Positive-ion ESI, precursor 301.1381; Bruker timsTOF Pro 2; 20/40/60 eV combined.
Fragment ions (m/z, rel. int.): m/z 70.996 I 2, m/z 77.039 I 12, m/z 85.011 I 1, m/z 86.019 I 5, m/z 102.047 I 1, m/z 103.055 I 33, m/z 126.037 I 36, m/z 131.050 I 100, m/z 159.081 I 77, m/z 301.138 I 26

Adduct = [M+H]+
Formula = C17H20N2OS
Smiles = C(NC(=O)c1ccc(C2CCC2)cc1)c1nc(C)c(C)s1
